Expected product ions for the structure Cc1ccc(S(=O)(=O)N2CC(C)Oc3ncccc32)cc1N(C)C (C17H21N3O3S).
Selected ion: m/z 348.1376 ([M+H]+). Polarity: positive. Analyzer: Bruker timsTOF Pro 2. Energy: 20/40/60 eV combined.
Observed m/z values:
          m/z    Intensität
     348.1386           100
      95.0368            89
     150.0792            63
     109.0525            25
     149.0712            15
     121.0408            14
      94.0290            11
      80.0496             7
CCS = 181.4
